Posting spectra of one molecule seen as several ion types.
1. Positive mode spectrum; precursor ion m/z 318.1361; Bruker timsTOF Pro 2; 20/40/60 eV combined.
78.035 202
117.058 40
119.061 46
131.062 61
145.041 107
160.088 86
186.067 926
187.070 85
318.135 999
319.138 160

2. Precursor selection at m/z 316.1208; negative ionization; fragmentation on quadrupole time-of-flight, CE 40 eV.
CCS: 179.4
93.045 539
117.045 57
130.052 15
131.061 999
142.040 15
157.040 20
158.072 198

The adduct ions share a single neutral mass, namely 317.1288 from 318.1361 as [M+H]+; 317.1281 from 316.1208 as [M-H]-.
Formula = C18H15N5O
Fragments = from the [M+H]+ precursor, 186.067 C10H8N3O+; 160.088 C9H10N3+; 145.041 C8H5N2O+; 131.062 C8H7N2+; 78.035 C5H4N+
Smiles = Cc1c(C#N)cccc1NC(=O)c1cnn(-c2ccccn2)c1C
